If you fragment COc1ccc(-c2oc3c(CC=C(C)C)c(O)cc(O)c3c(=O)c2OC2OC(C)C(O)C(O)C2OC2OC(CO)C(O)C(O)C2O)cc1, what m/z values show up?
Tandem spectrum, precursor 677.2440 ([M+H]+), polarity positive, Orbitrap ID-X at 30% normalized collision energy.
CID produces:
high, > 30 %: 71.049	85.028	129.054	369.133
mid, 5–30 %: 57.033	75.044	83.049	97.028	111.044	147.065	313.071
low, ≤ 5 %: 69.033	73.028	87.044	127.038	145.049
